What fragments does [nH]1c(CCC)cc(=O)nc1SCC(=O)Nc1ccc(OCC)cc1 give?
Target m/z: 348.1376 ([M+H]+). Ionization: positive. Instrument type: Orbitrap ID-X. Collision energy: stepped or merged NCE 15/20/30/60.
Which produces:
82.028 425
122.060 32
124.075 735
138.091 75
183.058 309
195.065 50
211.053 999
348.138 98
